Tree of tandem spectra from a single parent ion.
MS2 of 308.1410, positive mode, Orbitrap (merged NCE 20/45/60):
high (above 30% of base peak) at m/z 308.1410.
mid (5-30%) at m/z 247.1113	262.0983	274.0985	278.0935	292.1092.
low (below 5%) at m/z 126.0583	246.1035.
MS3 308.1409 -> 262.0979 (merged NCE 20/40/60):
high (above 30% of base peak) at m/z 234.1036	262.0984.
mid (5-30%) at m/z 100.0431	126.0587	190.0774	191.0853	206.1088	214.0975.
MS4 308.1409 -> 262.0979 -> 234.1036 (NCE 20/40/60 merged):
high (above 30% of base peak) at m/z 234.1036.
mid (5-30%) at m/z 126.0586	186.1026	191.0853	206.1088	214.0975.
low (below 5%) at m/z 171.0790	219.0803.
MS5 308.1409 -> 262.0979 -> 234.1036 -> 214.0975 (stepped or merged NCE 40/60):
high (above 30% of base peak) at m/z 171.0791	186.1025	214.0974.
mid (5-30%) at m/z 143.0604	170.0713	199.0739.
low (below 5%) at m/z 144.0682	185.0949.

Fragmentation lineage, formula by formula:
C15H19FN3O3+ -(C2H6O)-> C13H13FN3O2+ -(CO)-> C12H13FN3O+ -(FH)-> C12H12N3O+
1. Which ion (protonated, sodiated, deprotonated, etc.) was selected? [M+H]+
2. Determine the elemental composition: C15H18FN3O3
3. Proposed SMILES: COc1cc(Nc2ncnc(CC)c2F)cc(OC)c1OC
